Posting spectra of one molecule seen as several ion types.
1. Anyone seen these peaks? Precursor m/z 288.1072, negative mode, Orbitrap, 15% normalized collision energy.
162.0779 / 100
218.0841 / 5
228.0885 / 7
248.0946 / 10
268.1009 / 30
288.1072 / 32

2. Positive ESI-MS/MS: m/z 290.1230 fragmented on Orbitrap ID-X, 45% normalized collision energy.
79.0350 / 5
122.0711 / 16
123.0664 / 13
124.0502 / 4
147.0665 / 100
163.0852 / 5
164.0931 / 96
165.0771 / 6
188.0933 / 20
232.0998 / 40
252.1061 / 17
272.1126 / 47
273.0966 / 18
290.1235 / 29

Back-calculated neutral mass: 289.1145 from 288.1072 as [M-H]-; 289.1157 from 290.1230 as [M+H]+.
formula	C11H14F3N5O
fragments	from the [M+H]+ precursor, 272.1126 C11H13F3N5+, 232.0998 C11H11FN5+, 188.0933 C9H10N5+, 164.0931 C7H10N5+, 147.0665 C7H7N4+
smiles	Cc1nc(NC(CO)CC(F)(F)F)c2cnn(C)c2n1
